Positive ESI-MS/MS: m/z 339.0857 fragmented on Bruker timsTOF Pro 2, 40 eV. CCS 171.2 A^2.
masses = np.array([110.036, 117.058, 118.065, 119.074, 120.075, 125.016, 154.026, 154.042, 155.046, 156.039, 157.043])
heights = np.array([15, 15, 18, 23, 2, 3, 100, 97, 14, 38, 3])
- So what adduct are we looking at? [M+H]+
- Which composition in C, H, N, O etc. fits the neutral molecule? C14H15ClN4O4
- Fragment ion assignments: 154.042 C8H9ClN+; 119.074 C8H9N+; 118.065 C8H8N+; 117.058 C8H7N+; 110.036 C4H4N3O+
- Write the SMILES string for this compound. COC(CNC(=O)c1n[nH]c(C)c1[N+](=O)[O-])c1cccc(Cl)c1
